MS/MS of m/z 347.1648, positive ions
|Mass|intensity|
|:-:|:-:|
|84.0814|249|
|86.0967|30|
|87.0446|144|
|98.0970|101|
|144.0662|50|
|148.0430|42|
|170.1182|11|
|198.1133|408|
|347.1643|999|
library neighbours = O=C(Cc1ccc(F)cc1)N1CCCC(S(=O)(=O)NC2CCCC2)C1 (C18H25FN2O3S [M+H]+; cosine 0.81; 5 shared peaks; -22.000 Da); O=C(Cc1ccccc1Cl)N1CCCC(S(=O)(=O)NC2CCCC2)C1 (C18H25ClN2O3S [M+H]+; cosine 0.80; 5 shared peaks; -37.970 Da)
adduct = [M+H]+
candidate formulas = C15H23F5O3 (+2.3 ppm), C15H26N2O5S (+3.7 ppm), C17H23N4O2P (+4.8 ppm), C18H28F2S2 (-7.3 ppm); 62 CHNOPSFCl formulas within 10 ppm
formula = C15H26N2O5S
fragments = 198.1133 C10H16NO3+; 148.0430 C5H10NO2S+; 144.0662 C6H10NO3+; 98.0970 C6H12N+; 87.0446 C4H7O2+; 86.0967 C5H12N+; 84.0814 C5H10N+
diagnostic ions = 84.0814 = tetrahydropyridinium (piperidine type)
groups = amide; sulfonamide; piperidine
smiles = C1(S(=O)(=O)N2CCCCC2)CCN(C(=O)C2COCCO2)CC1
name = 1-(1,4-dioxane-2-carbonyl)-4-(piperidine-1-sulfonyl)piperidine
instrument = Bruker timsTOF Pro 2
collision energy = stepped 20/40/60 eV
ccs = 175.8
